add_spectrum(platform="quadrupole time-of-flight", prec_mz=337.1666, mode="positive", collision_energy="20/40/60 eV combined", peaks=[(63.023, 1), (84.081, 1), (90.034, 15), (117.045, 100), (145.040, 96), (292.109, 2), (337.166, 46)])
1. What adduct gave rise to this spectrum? [M+H]+
2. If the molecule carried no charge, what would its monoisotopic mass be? 336.1586
3. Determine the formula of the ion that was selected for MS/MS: C19H21N4O2+
4. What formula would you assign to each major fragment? 145.040 C8H5N2O+; 117.045 C7H5N2+; 90.034 C6H4N+
5. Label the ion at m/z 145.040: C8H5N2O+
6. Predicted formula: C19H20N4O2
7. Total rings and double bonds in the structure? 12
8. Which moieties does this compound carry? amide; tertiary amine; benzene ring; pyrimidine
9. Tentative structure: CN(C)CC1CN(C(=O)c2cc3cccn3cn2)c2ccccc2O1
